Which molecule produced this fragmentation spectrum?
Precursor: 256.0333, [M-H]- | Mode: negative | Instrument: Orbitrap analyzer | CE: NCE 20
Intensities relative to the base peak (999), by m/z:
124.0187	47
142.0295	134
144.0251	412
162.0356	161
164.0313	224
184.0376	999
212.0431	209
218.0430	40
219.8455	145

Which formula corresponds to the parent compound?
C10H6F3N3O2
Please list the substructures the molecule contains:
carboxylic acid; benzene ring; trifluoromethyl
Structure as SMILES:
O=C(O)c1nnn(-c2ccccc2)c1C(F)(F)F
